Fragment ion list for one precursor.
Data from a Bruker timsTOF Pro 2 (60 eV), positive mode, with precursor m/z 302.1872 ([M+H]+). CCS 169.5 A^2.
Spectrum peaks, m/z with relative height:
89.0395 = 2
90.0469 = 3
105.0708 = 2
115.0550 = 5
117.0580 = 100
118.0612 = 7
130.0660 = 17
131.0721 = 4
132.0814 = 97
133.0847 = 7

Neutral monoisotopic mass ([M+H]+): 302.1872 - 1.0073 = 301.1799 Da
The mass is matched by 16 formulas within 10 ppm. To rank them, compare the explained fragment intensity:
C17H23N3O2 +3.0 ppm, 93%
C10H23N9S +0.7 ppm, 84%
C10H20FN9O +8.1 ppm, 84%
C12H21F2N7 -9.1 ppm, 84%
Best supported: C17H23N3O2, mass error +3.0 ppm, RDBE 8.
So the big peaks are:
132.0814 C9H10N+, loss of C8H14N2O2
130.0660 C9H8N+, loss of C8H16N2O2
117.0580 C8H7N+, loss of C9H17N2O2
115.0550 C9H7+, loss of C8H17N3O2
90.0469 C7H6+, loss of C10H18N3O2
Fragment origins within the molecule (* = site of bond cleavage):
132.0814 *C1CCCc2cccnc21
130.0660 *C1CCCc2cccnc21
117.0580 *CCCc1cccnc1*
Identity: 3-{6-oxaspiro[2.5]octan-1-yl}-1-[(8R)-5,6,7,8-tetrahydroquinolin-8-yl]urea, C17H23N3O2, structure O=C(NC1CCCc2cccnc21)NC1CC12CCOCC2.
